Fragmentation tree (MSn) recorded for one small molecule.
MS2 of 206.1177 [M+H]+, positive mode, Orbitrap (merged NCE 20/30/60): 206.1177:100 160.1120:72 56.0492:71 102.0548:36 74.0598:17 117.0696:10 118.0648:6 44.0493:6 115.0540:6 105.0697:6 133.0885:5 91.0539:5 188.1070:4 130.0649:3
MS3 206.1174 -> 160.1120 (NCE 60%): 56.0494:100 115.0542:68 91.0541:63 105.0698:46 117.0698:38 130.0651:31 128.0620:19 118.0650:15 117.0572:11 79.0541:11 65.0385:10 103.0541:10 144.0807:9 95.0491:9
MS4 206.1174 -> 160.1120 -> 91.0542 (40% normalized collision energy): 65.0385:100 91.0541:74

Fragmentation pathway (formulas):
C12H16NO2+ -(CH2O2)-> C11H14N+ -(C4H7N)-> C7H7+
Q: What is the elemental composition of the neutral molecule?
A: C12H15NO2
Q: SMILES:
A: C(C)(C(=O)O)N1CCc2ccccc2C1
